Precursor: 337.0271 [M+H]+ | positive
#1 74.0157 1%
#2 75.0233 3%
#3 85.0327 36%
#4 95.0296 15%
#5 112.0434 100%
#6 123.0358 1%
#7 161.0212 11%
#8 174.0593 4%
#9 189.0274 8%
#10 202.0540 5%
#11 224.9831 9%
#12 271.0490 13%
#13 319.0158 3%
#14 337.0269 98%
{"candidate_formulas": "C12H8F4N2O3S (+1.9 ppm), C18H9O5P (+3.2 ppm), C7H9ClF4N6OS (+4.5 ppm), C9H12F4N2O3S2 (-8.1 ppm); 122 CHNOPSFCl formulas within 10 ppm", "formula": "C12H8F4N2O3S", "fragments": "224.9831 C7H4F3O3S+, 161.0212 C7H4F3O+, 112.0434 C5H5FN2+", "name": "N-(3-fluoropyridin-2-yl)-3-(trifluoromethoxy)benzene-1-sulfonamide", "smiles": "c1ccc(S(=O)(=O)Nc2ncccc2F)cc1OC(F)(F)F", "instrument": "Bruker timsTOF Pro 2", "collision_energy": "stepped 20/40/60 eV", "ccs": "165.5"}
